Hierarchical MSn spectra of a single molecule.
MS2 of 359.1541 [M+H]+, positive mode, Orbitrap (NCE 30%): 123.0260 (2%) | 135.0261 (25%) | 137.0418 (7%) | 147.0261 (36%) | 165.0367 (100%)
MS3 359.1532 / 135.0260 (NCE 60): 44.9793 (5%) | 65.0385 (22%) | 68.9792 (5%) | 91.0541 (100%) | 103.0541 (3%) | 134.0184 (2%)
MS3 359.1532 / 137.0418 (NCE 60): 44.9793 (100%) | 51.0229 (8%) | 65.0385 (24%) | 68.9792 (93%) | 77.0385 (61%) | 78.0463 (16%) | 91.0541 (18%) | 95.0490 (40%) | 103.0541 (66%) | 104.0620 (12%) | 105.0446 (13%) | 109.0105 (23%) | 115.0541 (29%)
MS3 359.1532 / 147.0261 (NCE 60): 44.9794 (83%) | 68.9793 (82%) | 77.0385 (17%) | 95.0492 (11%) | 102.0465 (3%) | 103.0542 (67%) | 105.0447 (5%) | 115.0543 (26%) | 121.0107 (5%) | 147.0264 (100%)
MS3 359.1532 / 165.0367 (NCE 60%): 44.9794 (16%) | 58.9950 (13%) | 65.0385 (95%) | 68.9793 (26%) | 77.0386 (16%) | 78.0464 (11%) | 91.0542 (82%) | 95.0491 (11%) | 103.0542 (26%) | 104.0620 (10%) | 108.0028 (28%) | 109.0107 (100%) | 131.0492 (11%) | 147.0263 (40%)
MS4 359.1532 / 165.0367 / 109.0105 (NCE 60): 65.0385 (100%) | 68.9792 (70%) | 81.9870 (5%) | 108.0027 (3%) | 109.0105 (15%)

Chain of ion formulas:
C18H23N4O2S+, minus C10H16N4O2 gives C8H7S+
C18H23N4O2S+, minus C10H14N4O2 gives C8H9S+
C18H23N4O2S+, minus C9H16N4O2 gives C9H7S+
C18H23N4O2S+, minus C9H14N4O gives C9H9OS+, minus C3H4O gives C6H5S+
Molecular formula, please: C18H22N4O2S
Best-matching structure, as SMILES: CCSc1ccccc1C(=O)N1CCC(n2cc(NC(C)=O)cn2)C1
